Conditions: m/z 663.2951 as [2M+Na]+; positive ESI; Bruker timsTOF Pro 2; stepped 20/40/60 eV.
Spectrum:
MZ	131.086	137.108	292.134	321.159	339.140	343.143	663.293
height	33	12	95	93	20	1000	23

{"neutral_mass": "320.1525", "precursor_ion": "C40H40N4NaO4+", "fragments": "343.143 C20H20N2NaO2+; 292.134 C19H18NO2+; 131.086 C10H11+", "formula": "C20H20N2O2", "rdbe": "12", "groups": "amide; lactam; benzene ring", "smiles": "O=C1NCC(C(=O)N2CCCc3ccccc3C2)c2ccccc21"}
